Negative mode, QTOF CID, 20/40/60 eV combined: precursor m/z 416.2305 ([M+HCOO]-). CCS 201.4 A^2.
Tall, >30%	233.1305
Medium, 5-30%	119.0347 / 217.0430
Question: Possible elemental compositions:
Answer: C20H29N5O2 (+0.5 ppm), C13H34FN7S2 (+5.9 ppm), C14H34ClN5O4 (+6.4 ppm), C17H33N5O2S (-8.6 ppm); 29 CHNOPSFCl formulas within 10 ppm
Question: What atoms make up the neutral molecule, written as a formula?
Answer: C20H29N5O2
Question: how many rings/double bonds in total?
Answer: 9
Question: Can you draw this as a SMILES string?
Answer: CC(C)(C)n1cc(CNc2ccc(C(=O)N3CCC(CO)CC3)cc2)nn1
Question: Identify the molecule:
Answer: [1-(4-{[(1-tert-butyl-1H-1,2,3-triazol-4-yl)methyl]amino}benzoyl)piperidin-4-yl]methanol
